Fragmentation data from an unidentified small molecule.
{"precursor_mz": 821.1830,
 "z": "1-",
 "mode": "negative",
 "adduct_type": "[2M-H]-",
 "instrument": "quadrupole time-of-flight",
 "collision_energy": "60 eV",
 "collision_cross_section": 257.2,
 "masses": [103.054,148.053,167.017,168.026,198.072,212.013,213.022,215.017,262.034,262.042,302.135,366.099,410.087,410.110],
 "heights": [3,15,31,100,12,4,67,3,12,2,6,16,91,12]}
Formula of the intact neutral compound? C19H19F2NO5S
Connectivity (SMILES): O=C(O)CCc1ccc(S(=O)(=O)N2CCCc3cc(OC(F)F)ccc32)cc1
